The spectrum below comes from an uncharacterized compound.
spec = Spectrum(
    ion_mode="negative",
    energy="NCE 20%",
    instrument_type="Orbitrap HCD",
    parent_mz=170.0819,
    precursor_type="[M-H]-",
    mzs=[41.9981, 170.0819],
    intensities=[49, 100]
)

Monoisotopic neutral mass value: 171.0895
Assign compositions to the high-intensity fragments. 41.9981 CNO-
Provide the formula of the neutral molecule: C8H13NO3
Structure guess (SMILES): CC(C)C1(C(=O)O)CNC(=O)C1
What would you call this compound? 5-oxo-3-(propan-2-yl)pyrrolidine-3-carboxylic acid
